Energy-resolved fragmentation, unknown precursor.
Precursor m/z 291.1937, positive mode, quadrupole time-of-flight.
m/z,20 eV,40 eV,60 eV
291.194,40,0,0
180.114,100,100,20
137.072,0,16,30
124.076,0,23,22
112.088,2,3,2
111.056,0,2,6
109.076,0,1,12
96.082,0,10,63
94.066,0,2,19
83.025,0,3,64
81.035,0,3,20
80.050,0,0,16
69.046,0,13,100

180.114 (C9H14N3O+) rules the low-energy spectrum, and 69.046 (C3H5N2+) rules the high-energy one.
{"adduct": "[M+H]+", "fragments": "180.114 C9H14N3O+; 137.072 C7H9N2O+; 124.076 C7H10NO+; 109.076 C6H9N2+; 96.082 C6H10N+; 94.066 C6H8N+; 83.025 C3H3N2O+; 80.050 C5H6N+", "formula": "C14H22N6O", "smiles": "CCn1c(C)nnc1CN1CCCC(c2nc(C)no2)C1"}
